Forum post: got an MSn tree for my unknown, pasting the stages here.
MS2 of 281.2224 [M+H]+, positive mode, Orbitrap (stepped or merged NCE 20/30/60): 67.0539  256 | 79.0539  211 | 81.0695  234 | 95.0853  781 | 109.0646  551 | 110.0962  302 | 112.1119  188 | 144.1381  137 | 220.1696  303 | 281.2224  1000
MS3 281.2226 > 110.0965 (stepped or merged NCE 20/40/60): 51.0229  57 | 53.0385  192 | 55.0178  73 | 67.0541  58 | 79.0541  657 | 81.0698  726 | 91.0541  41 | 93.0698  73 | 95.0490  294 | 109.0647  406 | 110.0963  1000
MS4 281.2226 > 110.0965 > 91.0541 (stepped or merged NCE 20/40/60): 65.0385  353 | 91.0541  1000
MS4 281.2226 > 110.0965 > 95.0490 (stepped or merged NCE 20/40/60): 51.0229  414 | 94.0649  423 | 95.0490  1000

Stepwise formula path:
C16H29N2O2+ -(C9H17NO2)-> C7H12N+ -(H5N)-> C7H7+
Q: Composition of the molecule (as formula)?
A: C16H28N2O2
Q: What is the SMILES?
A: COC1CCC(CNC(=O)C2NCC23CCCC3)CC1
